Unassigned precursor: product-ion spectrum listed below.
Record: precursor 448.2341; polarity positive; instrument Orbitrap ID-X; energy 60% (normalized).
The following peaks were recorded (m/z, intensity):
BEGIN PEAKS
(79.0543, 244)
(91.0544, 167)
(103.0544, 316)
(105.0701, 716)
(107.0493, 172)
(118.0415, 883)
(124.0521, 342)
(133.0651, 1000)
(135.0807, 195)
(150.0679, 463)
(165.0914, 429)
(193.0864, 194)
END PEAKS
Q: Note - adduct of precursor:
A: [M+NH4]+
Q: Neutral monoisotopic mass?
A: 430.1992
Q: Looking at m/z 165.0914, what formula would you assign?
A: C10H13O2+
Q: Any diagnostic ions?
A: 107.0493 = hydroxybenzyl, 91.0544 = benzyl/tropylium
Q: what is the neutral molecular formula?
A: C24H30O7
Q: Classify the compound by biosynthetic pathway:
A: Shikimates and Phenylpropanoids > Lignans > Neolignans
Q: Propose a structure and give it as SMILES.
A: c1(OC)cc(C(OC(C)=O)C(C)Oc2c(OC)cc(CC=C)cc2OC)ccc1OC
Q: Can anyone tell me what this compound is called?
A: Maceneolignan H
